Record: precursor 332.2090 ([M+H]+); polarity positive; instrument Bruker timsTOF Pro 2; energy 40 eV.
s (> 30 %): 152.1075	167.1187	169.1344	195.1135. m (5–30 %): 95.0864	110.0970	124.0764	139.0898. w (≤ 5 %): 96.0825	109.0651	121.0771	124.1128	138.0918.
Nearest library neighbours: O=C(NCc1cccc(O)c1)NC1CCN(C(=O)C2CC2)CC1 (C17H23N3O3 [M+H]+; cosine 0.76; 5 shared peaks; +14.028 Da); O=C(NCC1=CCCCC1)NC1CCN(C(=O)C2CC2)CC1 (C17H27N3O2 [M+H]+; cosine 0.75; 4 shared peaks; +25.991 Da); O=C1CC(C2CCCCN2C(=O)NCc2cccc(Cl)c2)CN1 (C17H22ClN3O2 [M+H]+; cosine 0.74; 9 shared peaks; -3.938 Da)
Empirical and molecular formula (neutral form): C17H25N5O2
Fragmentation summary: 195.1135 C10H15N2O2+, 169.1344 C9H17N2O+, 167.1187 C9H15N2O+, 152.1075 C9H14NO+, 124.0764 C7H10NO+, 121.0771 C7H9N2+, 110.0970 C7H12N+, 95.0864 C7H11+
Propose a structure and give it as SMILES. N1(C(=O)NC2CCc3[nH]ncc3C2)CCC2(CCN(C)C2=O)CC1
